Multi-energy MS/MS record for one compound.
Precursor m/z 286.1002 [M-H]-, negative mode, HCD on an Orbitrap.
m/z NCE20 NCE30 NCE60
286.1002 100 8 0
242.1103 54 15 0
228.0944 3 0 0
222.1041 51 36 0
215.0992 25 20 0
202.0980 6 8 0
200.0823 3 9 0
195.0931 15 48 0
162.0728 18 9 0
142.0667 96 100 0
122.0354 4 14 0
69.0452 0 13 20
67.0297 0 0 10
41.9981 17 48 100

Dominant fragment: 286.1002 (C12H14F2N3O3-) at low energy, 41.9981 (CNO-) at high energy.
{"fragments": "242.1103 C11H14F2N3O-; 222.1041 C11H13FN3O-; 195.0931 C10H12FN2O-; 122.0354 C5H4N3O-; 69.0452 C3H5N2-; 41.9981 CNO-", "formula": "C12H15F2N3O3", "smiles": "O=C(Nc1cnn(CC(=O)O)c1)C1CCC(F)(F)CC1"}
